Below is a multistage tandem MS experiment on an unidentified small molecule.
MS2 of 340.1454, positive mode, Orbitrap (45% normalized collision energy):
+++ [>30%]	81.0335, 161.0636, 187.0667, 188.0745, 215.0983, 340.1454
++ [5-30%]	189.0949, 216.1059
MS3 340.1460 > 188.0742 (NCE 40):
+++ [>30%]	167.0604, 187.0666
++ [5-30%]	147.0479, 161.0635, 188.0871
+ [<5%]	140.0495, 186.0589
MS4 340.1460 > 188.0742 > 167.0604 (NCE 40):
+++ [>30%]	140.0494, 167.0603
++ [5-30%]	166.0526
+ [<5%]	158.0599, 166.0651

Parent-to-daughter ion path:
C19H19FN3O2+ -(C8H10NO2)-> C11H9FN2+ -(FH2)-> C11H7N2+
Q: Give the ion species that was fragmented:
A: [M+H]+
Q: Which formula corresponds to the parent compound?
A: C19H18FN3O2
Q: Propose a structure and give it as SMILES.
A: O=C(NCc1ccco1)C1CCCN1c1ccnc2c(F)cccc12
